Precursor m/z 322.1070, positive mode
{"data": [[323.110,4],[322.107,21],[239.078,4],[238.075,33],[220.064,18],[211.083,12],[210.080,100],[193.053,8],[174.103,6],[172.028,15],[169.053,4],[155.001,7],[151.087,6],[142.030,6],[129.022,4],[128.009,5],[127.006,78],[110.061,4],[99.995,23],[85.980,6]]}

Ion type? [M+H]+
Exact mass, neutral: 321.0993
Suggest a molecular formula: C14H16ClN5O2
Top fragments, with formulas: 238.075 C11H13ClN3O+; 220.064 C11H11ClN3+; 210.080 C10H13ClN3+; 172.028 C6H7ClN3O+; 127.006 C5H4ClN2+
What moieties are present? amide, pyrazole, pyrimidine, aryl chloride
What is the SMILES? Cc1ncc(Cl)c(C(=O)NC2CCCC2Oc2cn[nH]c2)n1
Which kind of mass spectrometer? Bruker timsTOF Pro 2
Collision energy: stepped 20/40/60 eV
CCS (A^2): 171.9
